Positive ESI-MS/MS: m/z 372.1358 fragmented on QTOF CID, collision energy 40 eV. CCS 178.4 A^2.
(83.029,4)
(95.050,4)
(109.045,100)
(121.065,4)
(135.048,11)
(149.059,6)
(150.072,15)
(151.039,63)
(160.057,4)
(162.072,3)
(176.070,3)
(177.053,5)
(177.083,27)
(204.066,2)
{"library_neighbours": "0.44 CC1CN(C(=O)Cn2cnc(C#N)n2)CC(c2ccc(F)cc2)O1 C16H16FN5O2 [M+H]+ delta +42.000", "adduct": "[M+H]+", "formula": "C19H18FN3O4", "fragments": "177.083 C10H10FN2+; 151.039 C8H7O3+; 149.059 C9H9O2+; 121.065 C8H9O+; 109.045 C7H6F+", "rdbe": "12", "smiles": "COc1ccc(C(N)=O)c(OC(C)c2nc(Cc3ccc(F)cc3)no2)c1"}
